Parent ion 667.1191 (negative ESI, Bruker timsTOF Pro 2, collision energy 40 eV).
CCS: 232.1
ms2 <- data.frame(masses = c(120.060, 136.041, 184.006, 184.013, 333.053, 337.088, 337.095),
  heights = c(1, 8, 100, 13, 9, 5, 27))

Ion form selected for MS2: [2M-H]-. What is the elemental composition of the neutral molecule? C15H14N2O5S. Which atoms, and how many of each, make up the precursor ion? C30H27N4O10S2-. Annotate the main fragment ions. 184.006 C7H6NO3S-. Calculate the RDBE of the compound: 10. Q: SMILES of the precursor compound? NC(=O)c1cccc(S(=O)(=O)NC(C(=O)O)c2ccccc2)c1. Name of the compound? 2-(3-carbamoylbenzenesulfonamido)-2-phenylacetic acid.
